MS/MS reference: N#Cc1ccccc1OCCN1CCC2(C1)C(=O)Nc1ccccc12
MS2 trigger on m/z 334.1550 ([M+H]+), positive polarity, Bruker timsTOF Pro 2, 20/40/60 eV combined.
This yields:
Big peaks, 30-100% at m/z 334.155 [C20H20N3O2+], 160.076 [C10H10NO+].
Mid-size peaks, 5-30% at m/z 175.087 [C10H11N2O+], 117.058 [C8H7N+], 145.053 [C9H7NO+], 146.060 [C9H8NO+], 132.081 [C9H10N+], 142.066 [C10H8N+], 132.045 [C8H6NO+], 115.054 [C9H7+].
Small peaks, 0-5% at m/z 172.077 [C11H10NO+], 154.065 [C11H8N+], 91.054 [C7H7+], 116.052, 144.081 [C10H10N+], 215.119 [C13H15N2O+].
